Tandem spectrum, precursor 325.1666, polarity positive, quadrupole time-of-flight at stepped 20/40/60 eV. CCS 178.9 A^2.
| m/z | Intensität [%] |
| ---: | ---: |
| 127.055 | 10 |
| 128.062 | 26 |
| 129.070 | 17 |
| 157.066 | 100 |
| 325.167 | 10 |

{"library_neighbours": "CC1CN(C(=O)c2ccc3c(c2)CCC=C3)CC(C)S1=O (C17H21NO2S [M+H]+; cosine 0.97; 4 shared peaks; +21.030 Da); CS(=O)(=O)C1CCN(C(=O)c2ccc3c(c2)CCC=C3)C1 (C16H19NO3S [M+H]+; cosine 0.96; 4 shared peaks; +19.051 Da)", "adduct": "[M+H]+", "formula": "C18H20N4O2", "smiles": "O=C(c1ccc2c(c1)CCC=C2)N1CCCCC1c1nc(=O)[nH][nH]1"}
